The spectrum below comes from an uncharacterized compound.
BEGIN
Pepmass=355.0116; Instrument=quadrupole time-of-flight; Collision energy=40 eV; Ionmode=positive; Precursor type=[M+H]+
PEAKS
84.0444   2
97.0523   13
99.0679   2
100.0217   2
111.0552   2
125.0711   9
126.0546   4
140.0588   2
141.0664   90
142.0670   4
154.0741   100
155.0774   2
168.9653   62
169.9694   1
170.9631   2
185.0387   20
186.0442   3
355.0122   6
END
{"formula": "C14H15BrN2O2S", "groups": "thioether, benzene ring, pyrimidine, aryl bromide", "smiles": "Cn1c(CSCc2cccc(Br)c2)cc(=O)n(C)c1=O"}
